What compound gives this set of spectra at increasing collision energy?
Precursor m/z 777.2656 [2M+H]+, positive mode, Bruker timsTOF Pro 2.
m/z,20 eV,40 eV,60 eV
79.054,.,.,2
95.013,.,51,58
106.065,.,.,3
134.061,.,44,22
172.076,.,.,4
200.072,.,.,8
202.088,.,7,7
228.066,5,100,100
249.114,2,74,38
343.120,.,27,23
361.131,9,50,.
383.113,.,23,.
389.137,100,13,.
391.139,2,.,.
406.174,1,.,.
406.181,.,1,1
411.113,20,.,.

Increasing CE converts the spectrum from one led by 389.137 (C20H17N6O3+) to one led by 228.066 (C13H10NO3+).
Q: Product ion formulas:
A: 389.137 C20H17N6O3+, 228.066 C13H10NO3+, 134.061 C8H8NO+, 95.013 C5H3O2+
Q: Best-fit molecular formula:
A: C20H16N6O3
Q: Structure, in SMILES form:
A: Cc1ccc(C(=O)Nc2cccc(-n3cnnn3)c2)cc1NC(=O)c1ccco1
